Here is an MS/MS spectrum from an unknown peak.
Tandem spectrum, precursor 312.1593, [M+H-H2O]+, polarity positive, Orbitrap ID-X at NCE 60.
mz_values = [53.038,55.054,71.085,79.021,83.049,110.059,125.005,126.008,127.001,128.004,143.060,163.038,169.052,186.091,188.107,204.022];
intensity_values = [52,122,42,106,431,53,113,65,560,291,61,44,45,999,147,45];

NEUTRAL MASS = 329.1627
PRECURSOR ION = C19H22NO3+
FRAGMENTS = 188.107 C12H14NO+; 186.091 C12H12NO+; 83.049 C5H7O+
FORMULA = C19H23NO4
RDBE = 9
GROUPS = carboxylic acid; amide; benzene ring; furan
NAME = 3,3-dimethyl-5-oxo-5-(6,7,8,9-tetrahydrodibenzo[b,d]furan-2-ylamino)pentanoic acid
SMILES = CC(C)(CC(=O)O)CC(=O)Nc1ccc2oc3c(c2c1)CCCC3
